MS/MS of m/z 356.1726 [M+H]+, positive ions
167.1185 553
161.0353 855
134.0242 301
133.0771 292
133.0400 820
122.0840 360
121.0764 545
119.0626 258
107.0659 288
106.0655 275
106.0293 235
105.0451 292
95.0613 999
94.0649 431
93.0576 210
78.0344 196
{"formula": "C18H21N5O3", "fragments": "161.0353 C8H5N2O2+, 133.0400 C7H5N2O+, 95.0613 C5H7N2+", "rdbe": "11", "groups": "amide; pyridine; pyrazole", "smiles": "Cc1noc2ncc(C(=O)NCC3CCCOC3c3ccnn3C)cc12", "instrument": "Bruker timsTOF Pro 2", "collision_energy": "60 eV", "ccs": "190.4"}
